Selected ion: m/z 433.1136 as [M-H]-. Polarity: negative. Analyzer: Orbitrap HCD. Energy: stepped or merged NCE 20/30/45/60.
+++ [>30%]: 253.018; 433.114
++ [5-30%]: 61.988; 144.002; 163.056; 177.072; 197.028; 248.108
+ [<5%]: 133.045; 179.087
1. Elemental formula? C22H21ClF2N2O3
2. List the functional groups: amide, lactam, benzene ring, aryl fluoride, aryl chloride
3. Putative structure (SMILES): Fc1ccc(C2(C(=O)NC3CCN(c4ccc(Cl)c(F)c4)C3=O)CCOCC2)cc1
4. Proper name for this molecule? N-[1-(4-chloro-3-fluorophenyl)-2-oxopyrrolidin-3-yl]-4-(4-fluorophenyl)oxane-4-carboxamide
